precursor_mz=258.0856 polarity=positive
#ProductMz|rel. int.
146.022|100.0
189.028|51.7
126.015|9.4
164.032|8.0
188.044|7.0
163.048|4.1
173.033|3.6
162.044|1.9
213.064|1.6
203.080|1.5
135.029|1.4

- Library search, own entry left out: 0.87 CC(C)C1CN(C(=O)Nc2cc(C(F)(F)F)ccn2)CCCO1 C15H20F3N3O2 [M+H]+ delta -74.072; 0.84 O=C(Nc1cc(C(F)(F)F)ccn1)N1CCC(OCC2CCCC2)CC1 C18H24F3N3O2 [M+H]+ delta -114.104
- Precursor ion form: [M+H]+
- Molecular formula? C11H10F3N3O
- Key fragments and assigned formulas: 189.028 C7H4F3N2O+, 173.033 C7H4F3N2+, 163.048 C6H6F3N2+, 146.022 C6H3F3N+, 126.015 C6H2F2N+
- What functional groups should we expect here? amide, nitrile, pyridine, trifluoromethyl
- Connectivity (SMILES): FC(F)(F)c1ccnc(NC(=O)C(C)(C)C#N)c1
- Which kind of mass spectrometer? Bruker timsTOF Pro 2
- Which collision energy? 40 eV
- Collision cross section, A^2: 156.7
